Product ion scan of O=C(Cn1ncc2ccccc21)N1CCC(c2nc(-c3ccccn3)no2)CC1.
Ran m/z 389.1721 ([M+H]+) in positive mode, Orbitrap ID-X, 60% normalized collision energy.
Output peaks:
56.050,3 C3H6N+
82.065,2 C5H8N+
84.081,7 C5H10N+
95.049,4 C6H7O+
96.045,3 C5H6NO+
96.081,4 C6H10N+
103.054,16
104.050,6 C7H6N+
112.076,3 C6H10NO+
120.056,8 C6H6N3+
131.061,100 C8H7N2+
